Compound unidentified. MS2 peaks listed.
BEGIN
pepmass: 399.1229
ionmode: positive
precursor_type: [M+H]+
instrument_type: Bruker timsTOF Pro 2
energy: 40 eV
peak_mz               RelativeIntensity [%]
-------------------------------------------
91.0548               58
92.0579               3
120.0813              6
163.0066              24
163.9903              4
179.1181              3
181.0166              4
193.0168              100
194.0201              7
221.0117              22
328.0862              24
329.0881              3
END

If [M+H]+ is correct, the neutral compound is 399.1229 - 1.0073 = 398.1156 Da.
Accurate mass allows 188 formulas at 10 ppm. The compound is C20H19ClN4O3 (+2.7 ppm, 13 rings plus double bonds).
So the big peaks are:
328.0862 C17H15ClN3O2+, loss of C3H5NO
221.0117 C10H6ClN2O2+, loss of C10H14N2O
193.0168 C9H6ClN2O+, loss of C11H14N2O2
181.0166 C8H6ClN2O+, loss of C12H14N2O2
179.1181 C10H15N2O+, loss of C10H5ClN2O2
163.9903 C8H3ClNO+, loss of C12H17N3O2
163.0066 C8H4ClN2+, loss of C12H16N2O3
120.0813 C8H10N+, loss of C12H10ClN3O3
91.0548 C7H7+, loss of C13H13ClN4O3; benzyl/tropylium
Give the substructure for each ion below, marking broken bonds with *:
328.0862 *N(Cc1ccccc1)C(=O)Cn1cnc2cc(Cl)ccc2c1=O
221.0117 *C(=O)Cn1cnc2cc(Cl)ccc2c1=O
193.0168 *Cn1cnc2cc(Cl)ccc2c1=O
181.0166 *n1cnc2cc(Cl)ccc2c1=O
Structure: NC(=O)CCN(Cc1ccccc1)C(=O)Cn1cnc2cc(Cl)ccc2c1=O (C20H19ClN4O3).
